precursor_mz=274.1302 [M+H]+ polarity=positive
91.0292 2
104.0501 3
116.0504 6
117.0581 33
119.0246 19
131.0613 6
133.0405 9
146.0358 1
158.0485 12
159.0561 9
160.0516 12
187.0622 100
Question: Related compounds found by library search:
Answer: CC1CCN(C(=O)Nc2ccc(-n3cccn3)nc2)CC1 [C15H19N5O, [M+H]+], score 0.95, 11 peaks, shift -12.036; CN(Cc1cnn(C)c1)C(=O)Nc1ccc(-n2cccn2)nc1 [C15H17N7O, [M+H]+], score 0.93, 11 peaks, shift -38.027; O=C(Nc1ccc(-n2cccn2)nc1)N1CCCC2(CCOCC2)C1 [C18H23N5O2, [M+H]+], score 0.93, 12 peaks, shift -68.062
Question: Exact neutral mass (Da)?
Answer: 273.1226
Question: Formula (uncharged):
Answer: C13H15N5O2
Question: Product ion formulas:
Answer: 187.0622 C9H7N4O+, 160.0516 C8H6N3O+, 159.0561 C9H7N2O+, 133.0405 C7H5N2O+, 119.0246 C6H3N2O+
Question: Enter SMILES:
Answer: O=C(Nc1ccc(-n2cccn2)nc1)N1CCOCC1
Question: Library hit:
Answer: N-[6-(1H-pyrazol-1-yl)pyridin-3-yl]morpholine-4-carboxamide
Question: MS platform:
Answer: Bruker timsTOF Pro 2
Question: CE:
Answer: 40 eV
Question: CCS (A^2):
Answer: 164.3
